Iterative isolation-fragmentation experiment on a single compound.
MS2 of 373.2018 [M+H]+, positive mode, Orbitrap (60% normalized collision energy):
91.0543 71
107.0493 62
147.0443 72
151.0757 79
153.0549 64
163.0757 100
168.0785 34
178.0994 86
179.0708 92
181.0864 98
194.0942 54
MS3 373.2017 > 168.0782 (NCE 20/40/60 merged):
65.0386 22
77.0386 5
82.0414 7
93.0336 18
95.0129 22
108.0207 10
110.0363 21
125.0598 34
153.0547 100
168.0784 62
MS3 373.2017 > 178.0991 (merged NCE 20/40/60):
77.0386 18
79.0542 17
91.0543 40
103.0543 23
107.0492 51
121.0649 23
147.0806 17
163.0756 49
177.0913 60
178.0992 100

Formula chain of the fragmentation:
C22H29O5+ -(C13H17O2)-> C9H12O3+
C22H29O5+ -(C11H15O3)-> C11H14O2+
1. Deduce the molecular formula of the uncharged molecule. C22H28O5
2. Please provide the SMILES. C=CCc1ccc(OC(C)Cc2cc(OC)c(OC)c(OC)c2)c(OC)c1
